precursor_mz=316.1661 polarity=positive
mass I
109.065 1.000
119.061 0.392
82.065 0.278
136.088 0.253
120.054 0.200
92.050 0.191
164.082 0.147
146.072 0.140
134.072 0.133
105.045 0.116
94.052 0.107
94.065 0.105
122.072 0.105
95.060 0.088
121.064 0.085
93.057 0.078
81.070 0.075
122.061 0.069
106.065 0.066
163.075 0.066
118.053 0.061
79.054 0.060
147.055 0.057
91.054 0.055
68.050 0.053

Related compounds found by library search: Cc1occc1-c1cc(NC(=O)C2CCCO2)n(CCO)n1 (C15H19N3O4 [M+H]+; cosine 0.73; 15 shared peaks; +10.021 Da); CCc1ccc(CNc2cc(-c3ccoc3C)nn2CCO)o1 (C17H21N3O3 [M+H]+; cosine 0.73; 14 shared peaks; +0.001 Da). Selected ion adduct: [M+H]+. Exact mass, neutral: 315.1583. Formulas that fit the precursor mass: C9H23ClFN7O2 (+0.8 ppm), C11H27Cl2N5O (-1.4 ppm), C17H21N3O3 (+1.7 ppm), C10H26N3O6P (+9.2 ppm); 34 CHNOPSFCl formulas within 10 ppm. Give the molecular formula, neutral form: C17H21N3O3. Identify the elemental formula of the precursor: C17H22N3O3+. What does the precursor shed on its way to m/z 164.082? C9H12O2. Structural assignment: Cc1cc(CNc2cc(-c3ccoc3C)nn2CCO)c(C)o1. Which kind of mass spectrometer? Bruker timsTOF Pro 2. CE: 60 eV. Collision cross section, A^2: 181.4.
